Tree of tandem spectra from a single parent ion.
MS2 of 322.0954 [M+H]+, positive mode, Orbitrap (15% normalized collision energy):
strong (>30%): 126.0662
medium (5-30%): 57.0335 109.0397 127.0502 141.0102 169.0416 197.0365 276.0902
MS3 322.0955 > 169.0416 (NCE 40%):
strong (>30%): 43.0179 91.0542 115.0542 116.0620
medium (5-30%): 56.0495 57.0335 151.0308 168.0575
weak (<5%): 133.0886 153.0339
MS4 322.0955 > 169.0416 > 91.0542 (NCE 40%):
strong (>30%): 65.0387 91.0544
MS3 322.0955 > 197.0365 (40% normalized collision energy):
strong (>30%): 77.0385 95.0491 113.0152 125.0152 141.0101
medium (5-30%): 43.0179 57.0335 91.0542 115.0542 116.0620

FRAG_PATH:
C15H17ClN3O3+ -(C6H7N3O2)-> C9H10ClO+
C15H17ClN3O3+ -(C5H7N3O)-> C10H10ClO2+
- Provide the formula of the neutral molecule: C15H16ClN3O3
- Predicted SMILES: CCC(NC(=O)c1cc(C)[nH]n1)(C(=O)O)c1ccc(Cl)cc1
